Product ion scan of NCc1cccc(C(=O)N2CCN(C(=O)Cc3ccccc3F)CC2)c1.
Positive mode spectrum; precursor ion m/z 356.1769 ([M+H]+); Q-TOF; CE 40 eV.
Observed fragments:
|MZ|intensity|assignment|
|-----|-----|-----|
|84.0685|16|C4H8N2+|
|85.0764|54|C4H9N2+|
|91.0551|33||
|106.0660|21||
|119.0502|75||
|134.0611|100||
|227.0873|24||
|253.0655|14||
